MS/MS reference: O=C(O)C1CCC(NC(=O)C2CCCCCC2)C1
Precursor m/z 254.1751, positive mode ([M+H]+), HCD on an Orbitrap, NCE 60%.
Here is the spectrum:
#m/z  RA  assignment
55.054  999  C4H7+
67.054  139  C5H7+
69.070  154  C5H9+
84.080  21  C5H10N+
97.101  141  C7H13+
112.075  341  C6H10NO+
